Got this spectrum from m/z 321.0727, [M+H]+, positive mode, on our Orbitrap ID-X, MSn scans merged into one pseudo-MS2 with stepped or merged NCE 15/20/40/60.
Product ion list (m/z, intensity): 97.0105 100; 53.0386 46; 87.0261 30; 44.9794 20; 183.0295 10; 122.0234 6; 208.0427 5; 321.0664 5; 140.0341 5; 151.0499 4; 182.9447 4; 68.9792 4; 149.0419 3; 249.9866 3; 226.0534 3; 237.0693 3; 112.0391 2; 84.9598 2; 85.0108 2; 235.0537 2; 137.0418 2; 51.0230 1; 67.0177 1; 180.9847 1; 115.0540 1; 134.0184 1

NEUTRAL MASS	320.0653
FORMULA	C15H16N2O2S2
FRAGMENTS	97.0105 C5H5S+, 87.0261 C4H7S+, 53.0386 C4H5+
SMILES	O=C(NCc1cccs1)c1cccnc1OC1CCSC1
